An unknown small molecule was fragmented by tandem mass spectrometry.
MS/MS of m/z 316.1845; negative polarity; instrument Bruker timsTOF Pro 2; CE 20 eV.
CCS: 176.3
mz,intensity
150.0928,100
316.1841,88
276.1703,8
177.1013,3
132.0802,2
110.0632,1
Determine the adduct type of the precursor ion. [M-H]-
Write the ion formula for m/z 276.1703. C15H22N3O2-
Best-fit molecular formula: C15H25F2N3O2
Count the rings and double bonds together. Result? 4
SMILES: CCC(NC(=O)C1CCCN(C(=O)N2CCCC2)C1)C(F)F
